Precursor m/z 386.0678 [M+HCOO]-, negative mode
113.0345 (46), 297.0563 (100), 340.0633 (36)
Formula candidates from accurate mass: C15H17Cl2N3O2 (-0.5 ppm), C12H13FN5O4P (+2.0 ppm), C11H17F6NS2 (-3.1 ppm), C13H16Cl2F3N3 (+6.6 ppm); 97 CHNOPSFCl formulas within 10 ppm. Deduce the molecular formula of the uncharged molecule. C15H17Cl2N3O2. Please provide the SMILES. CC(NC(N)=O)C(=O)N1CC=C(c2ccc(Cl)c(Cl)c2)CC1. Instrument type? Bruker timsTOF Pro 2. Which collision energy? 20 eV. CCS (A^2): 187.7.
